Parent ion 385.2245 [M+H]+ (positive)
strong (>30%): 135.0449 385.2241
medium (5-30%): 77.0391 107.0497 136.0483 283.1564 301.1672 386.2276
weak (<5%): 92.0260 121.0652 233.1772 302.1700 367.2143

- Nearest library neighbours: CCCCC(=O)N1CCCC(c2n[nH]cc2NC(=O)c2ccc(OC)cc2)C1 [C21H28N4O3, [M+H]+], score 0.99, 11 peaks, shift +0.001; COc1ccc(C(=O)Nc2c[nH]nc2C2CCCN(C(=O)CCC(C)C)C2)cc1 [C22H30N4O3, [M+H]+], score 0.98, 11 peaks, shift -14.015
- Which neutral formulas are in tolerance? C21H28N4O3 (+2.8 ppm), C21H36O2S2 (+4.0 ppm), C16H34F2N4S2 (-5.4 ppm), C15H29N8O2P (+5.5 ppm), C14H25FN10O2 (+6.8 ppm); 56 CHNOPSFCl formulas within 10 ppm
- Which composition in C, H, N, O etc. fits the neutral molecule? C21H28N4O3
- Fragment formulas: 301.1672 C16H21N4O2+; 283.1564 C16H19N4O+; 135.0449 C8H7O2+; 107.0497 C7H7O+; 77.0391 C6H5+
- Key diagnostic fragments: 135.0449 = methylenedioxybenzyl or methoxybenzoyl; 77.0391 = phenyl
- Which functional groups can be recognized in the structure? amide, methoxy, benzene ring, piperidine, pyrazole
- Inferred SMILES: C1C(c2n[nH]cc2NC(=O)c2ccc(OC)cc2)CCCN1C(=O)CC(C)C
- Which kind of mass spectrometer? Bruker timsTOF Pro 2
- Which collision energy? 20/40/60 eV combined
- CCS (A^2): 195.6
